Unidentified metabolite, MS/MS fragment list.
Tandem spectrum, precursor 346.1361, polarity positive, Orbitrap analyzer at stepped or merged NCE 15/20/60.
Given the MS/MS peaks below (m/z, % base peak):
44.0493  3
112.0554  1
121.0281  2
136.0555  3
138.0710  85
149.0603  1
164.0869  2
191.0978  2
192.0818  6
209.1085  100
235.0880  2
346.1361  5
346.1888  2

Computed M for [M+H]+: 346.1361 - 1.0073 = 345.1288
Candidates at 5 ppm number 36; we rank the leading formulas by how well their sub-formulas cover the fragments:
C18H17F2N3O2 -0.2 ppm, 100%
C19H21FNO2P -1.7 ppm, 100%
C15H18F3N3O3 -3.5 ppm, 100%
The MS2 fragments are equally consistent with C18H17F2N3O2 and with C15H18F3N3O3; C18H17F2N3O2 is the formula (-0.2 ppm, RDBE 11).
Consistent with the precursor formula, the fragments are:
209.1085 C11H14FN2O+, loss of C7H4FNO
192.0818 C11H11FNO+, loss of C7H7FN2O
138.0710 C8H9FN+, loss of C10H9FN2O2
Fragmentation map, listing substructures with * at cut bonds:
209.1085 *NC1CCN(c2ccc(F)c(C)c2)C1=O
192.0818 *C1CCN(c2ccc(F)c(C)c2)C1=O
138.0710 *CN(*)c1ccc(F)c(C)c1
Confirmed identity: 3-[1-(4-FLUORO-3-METHYLPHENYL)-2-OXOPYRROLIDIN-3-YL]-1-(4-FLUOROPHENYL)UREA, C18H17F2N3O2, c1cc(N2CCC(NC(=O)Nc3ccc(F)cc3)C2=O)cc(C)c1F
